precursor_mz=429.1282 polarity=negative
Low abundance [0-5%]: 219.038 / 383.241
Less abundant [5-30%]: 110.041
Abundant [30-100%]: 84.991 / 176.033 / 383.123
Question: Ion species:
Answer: [M+HCOO]-
Question: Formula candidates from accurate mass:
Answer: C18H19F3N2O4 (+0.8 ppm), C12H25Cl2F3N4O2 (-1.7 ppm), C15H26ClFN2O4S (+3.7 ppm); 134 CHNOPSFCl formulas within 10 ppm
Question: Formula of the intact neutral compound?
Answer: C18H19F3N2O4
Question: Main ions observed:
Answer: 383.123 C18H18F3N2O4-, 219.038 C8H6F3N2O2-, 176.033 C7H5F3NO-, 84.991 CF3O-
Question: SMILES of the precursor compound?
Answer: COc1ccc(CCNC(=O)Nc2ccc(OC(F)(F)F)cc2)cc1OC
Question: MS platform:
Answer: Bruker timsTOF Pro 2
Question: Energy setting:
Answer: 20/40/60 eV combined
Question: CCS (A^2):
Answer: 194.6
